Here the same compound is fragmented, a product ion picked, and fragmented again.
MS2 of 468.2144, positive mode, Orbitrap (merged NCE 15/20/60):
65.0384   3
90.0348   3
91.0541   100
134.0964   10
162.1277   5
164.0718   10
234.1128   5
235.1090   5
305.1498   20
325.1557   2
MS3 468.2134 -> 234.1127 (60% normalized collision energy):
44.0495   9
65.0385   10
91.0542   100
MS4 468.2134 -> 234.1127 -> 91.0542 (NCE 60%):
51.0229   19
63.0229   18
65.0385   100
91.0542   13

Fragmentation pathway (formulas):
C22H31FN3O7+ -(C9H15FN2O4)-> C13H16NO3+ -(C6H9NO3)-> C7H7+
{"adduct": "[M+H]+", "formula": "C22H30FN3O7", "class": "Organic acids and derivatives > Peptidomimetics > Hybrid peptides", "smiles": "COC(=O)CC(NC(=O)C(C)NC(=O)C(NC(=O)OCc1ccccc1)C(C)C)C(=O)CF"}
